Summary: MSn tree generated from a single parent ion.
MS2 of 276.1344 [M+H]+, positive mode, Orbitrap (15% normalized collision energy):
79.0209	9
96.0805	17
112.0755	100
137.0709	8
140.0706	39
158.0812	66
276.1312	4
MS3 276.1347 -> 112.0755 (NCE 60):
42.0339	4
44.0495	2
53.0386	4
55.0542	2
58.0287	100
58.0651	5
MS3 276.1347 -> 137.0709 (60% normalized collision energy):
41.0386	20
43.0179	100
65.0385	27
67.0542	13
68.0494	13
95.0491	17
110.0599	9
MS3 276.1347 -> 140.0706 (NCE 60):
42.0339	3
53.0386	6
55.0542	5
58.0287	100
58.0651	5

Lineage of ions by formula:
C14H18N3O3+ -(C8H8N2O2)-> C6H10NO+
C14H18N3O3+ -(C7H9NO2)-> C7H9N2O+
FORMULA: C14H17N3O3
SMILES: CNC(=O)C1(c2nc(-c3cc(C)oc3C)no2)CCC1
